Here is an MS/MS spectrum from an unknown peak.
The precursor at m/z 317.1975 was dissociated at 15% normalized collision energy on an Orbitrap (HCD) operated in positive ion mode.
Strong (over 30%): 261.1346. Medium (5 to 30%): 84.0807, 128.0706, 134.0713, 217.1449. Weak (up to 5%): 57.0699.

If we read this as [M+H]+, the neutral should be 317.1975 - 1.0073 = 316.1902 Da.
Neutral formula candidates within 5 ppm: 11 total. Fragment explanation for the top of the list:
C8H26FN8O2P +0.6 ppm, 89%
C17H24N4O2 +0.9 ppm, 100%
C10H24N10S -1.2 ppm, 80%
C12H27F3N4S -2.0 ppm, 75%
C12H25ClN8 +3.6 ppm, 75%
Taking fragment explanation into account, C17H24N4O2 ranks highest (+0.9 ppm; RDBE 8).
Fragment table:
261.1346 C13H17N4O2+, loss of butene (C4H8)
217.1449 C12H17N4+, loss of C5H8O2 (Boc group as isobutene + CO2)
134.0713 C7H8N3+, loss of C10H17NO2
128.0706 C6H10NO2+, loss of C11H15N3
84.0807 C5H10N+, loss of C12H15N3O2; tetrahydropyridinium (piperidine type)
Candidate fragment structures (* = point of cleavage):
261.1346 *OC(=O)N1CCC(N(C)c2cc(C#N)ccn2)CC1
217.1449 *N1CCC(N(C)c2cc(C#N)ccn2)CC1
134.0713 *N(C)c1cc(C#N)ccn1
84.0807 *C1CCN(*)CC1
The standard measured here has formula C17H24N4O2 and structure CN(c1cc(C#N)ccn1)C1CCN(C(=O)OC(C)(C)C)CC1.
